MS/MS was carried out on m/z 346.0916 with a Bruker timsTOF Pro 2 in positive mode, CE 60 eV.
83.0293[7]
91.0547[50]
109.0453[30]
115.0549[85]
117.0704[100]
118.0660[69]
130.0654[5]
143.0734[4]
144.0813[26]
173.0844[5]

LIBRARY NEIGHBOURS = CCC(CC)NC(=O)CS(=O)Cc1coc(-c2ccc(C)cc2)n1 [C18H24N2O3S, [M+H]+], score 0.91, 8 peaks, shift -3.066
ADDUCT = [M+H]+
FORMULA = C18H16FNO3S
SMILES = Cc1ccc(-c2nc(CS(=O)(=O)Cc3cccc(F)c3)co2)cc1
